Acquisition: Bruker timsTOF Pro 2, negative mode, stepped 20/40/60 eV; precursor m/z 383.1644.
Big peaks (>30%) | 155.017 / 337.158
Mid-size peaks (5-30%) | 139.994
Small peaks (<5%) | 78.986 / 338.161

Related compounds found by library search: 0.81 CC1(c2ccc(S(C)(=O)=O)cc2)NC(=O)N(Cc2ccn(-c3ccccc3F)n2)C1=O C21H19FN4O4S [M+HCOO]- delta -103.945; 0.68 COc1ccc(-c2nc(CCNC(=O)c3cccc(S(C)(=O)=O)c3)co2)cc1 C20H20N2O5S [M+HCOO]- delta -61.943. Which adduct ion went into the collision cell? [M+HCOO]-. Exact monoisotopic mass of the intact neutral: 338.1664. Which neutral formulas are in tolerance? C17H26N2O3S (-0.6 ppm), C14H24F2N2O5 (+2.6 ppm), C14H25ClF2N4O (-6.8 ppm), C12H23F5N2O3 (+9.8 ppm); 45 CHNOPSFCl formulas within 10 ppm. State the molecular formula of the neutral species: C17H26N2O3S. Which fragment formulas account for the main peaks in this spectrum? 337.158 C17H25N2O3S-, 155.017 C7H7O2S-, 139.994 C6H4O2S-, 78.986 CH3O2S-. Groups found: amide, sulfone, tertiary amine, benzene ring, piperidine. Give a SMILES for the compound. CS(=O)(=O)c1ccc(C(=O)NCCN2CCCCC2CC)cc1.
